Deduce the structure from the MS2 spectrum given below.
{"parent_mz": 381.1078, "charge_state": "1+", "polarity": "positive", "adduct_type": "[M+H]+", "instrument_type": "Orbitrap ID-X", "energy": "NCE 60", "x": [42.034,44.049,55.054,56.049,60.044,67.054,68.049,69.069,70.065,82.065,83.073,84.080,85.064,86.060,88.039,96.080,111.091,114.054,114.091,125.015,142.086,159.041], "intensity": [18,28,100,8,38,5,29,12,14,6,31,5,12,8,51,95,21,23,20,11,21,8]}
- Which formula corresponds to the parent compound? C15H19F3N2O4S
- Output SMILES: Cc1cc(C(F)(F)F)ccc1S(=O)(=O)NC1CCN(CC(=O)O)CC1
